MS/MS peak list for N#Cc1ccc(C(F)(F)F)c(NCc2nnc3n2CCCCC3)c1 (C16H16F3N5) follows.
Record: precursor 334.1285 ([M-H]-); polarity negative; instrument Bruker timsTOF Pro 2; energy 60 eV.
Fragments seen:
- intense [over 30%]: 184.032, 150.016 [C8H2F2N-]
- moderate [5 to 30%]: 170.023 [C8H3F3N-], 157.021 [C9H2FN2-], 166.041, 252.071 [C13H7FN5-], 137.016, 294.114
- faint [up to 5%]: 177.027 [C9H3F2N2-], 130.009 [C8HFN-]
